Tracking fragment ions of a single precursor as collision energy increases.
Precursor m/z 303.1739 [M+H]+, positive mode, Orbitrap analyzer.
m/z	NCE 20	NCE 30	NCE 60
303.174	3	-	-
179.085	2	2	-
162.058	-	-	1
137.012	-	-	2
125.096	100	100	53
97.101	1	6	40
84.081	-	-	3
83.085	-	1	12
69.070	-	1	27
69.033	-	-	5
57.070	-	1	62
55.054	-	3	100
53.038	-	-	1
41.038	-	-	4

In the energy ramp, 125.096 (C8H13O+) starts as the base peak and 55.054 (C4H7+) ends as it.
Which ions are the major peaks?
125.096 C8H13O+, 97.101 C7H13+, 83.085 C6H11+, 69.070 C5H9+, 57.070 C4H9+, 55.054 C4H7+
MolecularFormula:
C14H26N2O3S
What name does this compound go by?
N-[(1-methanesulfonylpyrrolidin-3-yl)methyl]-2,2,3,3-tetramethylcyclopropane-1-carboxamide
Please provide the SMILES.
CC1(C)C(C(=O)NCC2CCN(S(C)(=O)=O)C2)C1(C)C
